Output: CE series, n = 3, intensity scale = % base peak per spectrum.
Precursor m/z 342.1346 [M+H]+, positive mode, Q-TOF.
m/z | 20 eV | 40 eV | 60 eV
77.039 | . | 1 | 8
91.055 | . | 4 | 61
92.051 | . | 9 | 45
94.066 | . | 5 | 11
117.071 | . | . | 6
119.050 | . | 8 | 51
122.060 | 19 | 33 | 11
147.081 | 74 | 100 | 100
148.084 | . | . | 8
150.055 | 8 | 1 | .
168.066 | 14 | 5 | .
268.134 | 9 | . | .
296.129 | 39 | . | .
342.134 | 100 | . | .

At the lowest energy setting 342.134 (C19H20NO5+) is the base peak; at the highest, 147.081 (C10H11O+) is.
FRAGMENTS	296.129 C18H18NO3+; 168.066 C8H10NO3+; 147.081 C10H11O+; 122.060 C7H8NO+; 119.050 C8H7O+; 94.066 C6H8N+; 92.051 C6H6N+; 91.055 C7H7+
FORMULA	C19H19NO5
SMILES	O(CC(=O)O)c1cccc(NC(=O)Cc2ccc3c(c2)CCCO3)c1
